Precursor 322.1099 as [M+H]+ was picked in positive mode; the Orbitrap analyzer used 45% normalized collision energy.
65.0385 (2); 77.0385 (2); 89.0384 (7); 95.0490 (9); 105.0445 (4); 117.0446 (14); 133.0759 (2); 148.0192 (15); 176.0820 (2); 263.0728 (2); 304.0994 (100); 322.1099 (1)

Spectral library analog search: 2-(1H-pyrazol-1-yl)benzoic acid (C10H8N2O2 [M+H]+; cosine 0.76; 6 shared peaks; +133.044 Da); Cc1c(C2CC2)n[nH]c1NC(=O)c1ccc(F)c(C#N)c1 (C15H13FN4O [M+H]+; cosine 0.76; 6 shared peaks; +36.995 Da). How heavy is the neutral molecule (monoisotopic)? 321.1026. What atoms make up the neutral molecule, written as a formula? C17H12FN5O. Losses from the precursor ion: H2O (water) to 304.0994. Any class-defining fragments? 77.0385 = phenyl. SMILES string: Cc1nc(NC(=O)c2ccc(C#N)cc2F)nn1-c1ccccc1.
